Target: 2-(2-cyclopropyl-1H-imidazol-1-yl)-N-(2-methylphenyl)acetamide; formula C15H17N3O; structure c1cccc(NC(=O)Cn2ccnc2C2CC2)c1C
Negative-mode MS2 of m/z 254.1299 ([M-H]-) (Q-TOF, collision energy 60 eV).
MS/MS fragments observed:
107.0625:100[C6H7N2-] 119.0615:53[C7H7N2-] 81.0451:15[C4H5N2-] 117.0458:11[C7H5N2-] 106.0546:11[C6H6N2-] 106.0667:8[C7H8N-] 80.0377:3[C4H4N2-]
